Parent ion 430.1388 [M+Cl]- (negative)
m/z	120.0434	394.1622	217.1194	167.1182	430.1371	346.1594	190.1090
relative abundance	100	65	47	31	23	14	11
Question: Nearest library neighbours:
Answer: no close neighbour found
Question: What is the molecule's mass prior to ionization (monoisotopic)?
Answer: 395.1706
Question: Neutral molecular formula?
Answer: C19H21N7O3
Question: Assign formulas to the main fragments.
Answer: 394.1622 C19H20N7O3-; 217.1194 C10H13N6-; 190.1090 C9H12N5-; 120.0434 C5H4N4-
Question: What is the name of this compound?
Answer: N-(2,3-DIHYDRO-1,4-BENZODIOXIN-6-YL)-4-{3-METHYL-[1,2,4]TRIAZOLO[4,3-B]PYRIDAZIN-7-YL}PIPERAZINE-1-CARBOXAMIDE
Question: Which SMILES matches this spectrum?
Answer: Cc1nnc2cc(N3CCN(C(=O)Nc4ccc5c(c4)OCCO5)CC3)cnn12
Question: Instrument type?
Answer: Orbitrap ID-X
Question: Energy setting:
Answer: NCE 15/20/60 merged
